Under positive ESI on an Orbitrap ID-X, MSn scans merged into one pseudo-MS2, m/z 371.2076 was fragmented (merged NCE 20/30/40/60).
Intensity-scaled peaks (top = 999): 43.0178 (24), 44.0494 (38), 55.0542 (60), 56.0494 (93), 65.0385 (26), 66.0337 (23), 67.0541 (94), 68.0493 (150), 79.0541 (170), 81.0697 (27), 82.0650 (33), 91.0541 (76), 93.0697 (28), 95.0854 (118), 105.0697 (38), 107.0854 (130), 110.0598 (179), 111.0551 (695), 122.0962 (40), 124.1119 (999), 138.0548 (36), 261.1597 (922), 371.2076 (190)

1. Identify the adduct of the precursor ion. [M+H]+
2. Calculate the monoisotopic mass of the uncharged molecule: 370.2005
3. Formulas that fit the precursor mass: C20H26N4O3 (-0.5 ppm), C12H28ClFN8O2 (-1.2 ppm), C15H27ClN8O (+1.9 ppm), C14H32Cl2N6O (-3.1 ppm), C18H31N2O4P (-4.9 ppm); 28 CHNOPSFCl formulas within 5 ppm
4. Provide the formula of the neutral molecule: C20H26N4O3
5. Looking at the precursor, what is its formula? C20H27N4O3+
6. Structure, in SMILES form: Cc1cnc(OCC23CCCC2CN(C(=O)Cc2c(C)noc2C)C3)nc1
